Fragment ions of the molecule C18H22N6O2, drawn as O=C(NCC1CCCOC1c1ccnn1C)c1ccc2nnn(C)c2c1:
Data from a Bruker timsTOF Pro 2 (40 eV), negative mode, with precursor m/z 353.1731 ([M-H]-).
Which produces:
<peaks>
88.0186 ... 4 "C6H2N-"
89.0278 ... 98 "C6H3N-"
104.0512 ... 37 "C7H6N-"
118.0309 ... 3 "C7H4NO-"
132.0576 ... 100 "C7H6N3-"
133.0765 ... 2 "C8H9N2-"
175.0633 ... 12 "C8H7N4O-"
353.1675 ... 4
</peaks>
